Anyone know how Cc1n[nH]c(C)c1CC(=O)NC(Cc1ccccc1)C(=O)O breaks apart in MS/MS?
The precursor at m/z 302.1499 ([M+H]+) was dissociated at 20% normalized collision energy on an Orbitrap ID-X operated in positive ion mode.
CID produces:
tall at m/z 109.0760 [C6H9N2+] 302.1500 [C16H20N3O3+] 137.0709 [C7H9N2O+].
medium at m/z 120.0807 [C8H10N+] 166.0863 [C9H12NO2+] 256.1446 [C15H18N3O+] 155.0815.
